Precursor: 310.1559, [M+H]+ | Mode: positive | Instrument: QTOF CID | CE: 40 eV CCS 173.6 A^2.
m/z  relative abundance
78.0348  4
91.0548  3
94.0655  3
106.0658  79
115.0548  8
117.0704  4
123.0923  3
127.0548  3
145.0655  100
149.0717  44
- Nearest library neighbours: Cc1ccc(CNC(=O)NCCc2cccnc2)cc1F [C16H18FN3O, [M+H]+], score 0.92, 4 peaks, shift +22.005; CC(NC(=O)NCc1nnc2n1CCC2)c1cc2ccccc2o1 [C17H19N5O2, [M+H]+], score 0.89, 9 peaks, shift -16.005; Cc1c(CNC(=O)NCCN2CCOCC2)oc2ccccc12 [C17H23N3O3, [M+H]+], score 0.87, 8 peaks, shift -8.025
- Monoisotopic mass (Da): 309.1477
- Possible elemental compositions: C13H22F3N3S (-0.1 ppm), C18H19N3O2 (+2.9 ppm), C8H17F2N9O2 (+4.2 ppm), C13H20ClN7 (+5.7 ppm); 26 CHNOPSFCl formulas within 10 ppm
- Predicted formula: C18H19N3O2
- Which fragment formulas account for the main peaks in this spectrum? 149.0717 C8H9N2O+, 145.0655 C10H9O+, 123.0923 C7H11N2+, 117.0704 C9H9+, 115.0548 C9H7+, 106.0658 C7H8N+, 78.0348 C5H4N+
- Structure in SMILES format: Cc1c(CNC(=O)NCCc2ccccn2)oc2ccccc12
